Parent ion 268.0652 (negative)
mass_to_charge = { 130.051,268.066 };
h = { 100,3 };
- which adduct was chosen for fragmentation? [M-H]-
- Predicted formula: C12H15NO4S
- Precursor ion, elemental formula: C12H14NO4S-
- What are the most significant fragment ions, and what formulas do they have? 130.051 C5H8NO3-
- Assigned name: 4-[2-(5-methylthiophen-2-yl)acetyl]morpholine-2-carboxylic acid
- Annotated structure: Cc1ccc(CC(=O)N2CCOC(C(=O)O)C2)s1
- Which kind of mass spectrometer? Bruker timsTOF Pro 2
- Which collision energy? stepped 20/40/60 eV
- CCS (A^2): 164.8
